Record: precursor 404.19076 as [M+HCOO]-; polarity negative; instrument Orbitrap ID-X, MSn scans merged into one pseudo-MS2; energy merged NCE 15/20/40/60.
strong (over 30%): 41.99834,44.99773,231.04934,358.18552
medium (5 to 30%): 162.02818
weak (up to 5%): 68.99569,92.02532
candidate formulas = C21H29NO2S (+1.8 ppm), C16H24F3N5O (-2.1 ppm), C11H27F2N7O2S (+2.9 ppm); 19 CHNOPSFCl formulas within 5 ppm
formula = C16H24F3N5O
fragments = 358.18552 C16H23F3N5O-; 162.02818 C5H3F3N3-; 41.99834 CNO-
smiles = CC1(C)CCCN(C(=O)NCCNc2nccc(C(F)(F)F)n2)CC1
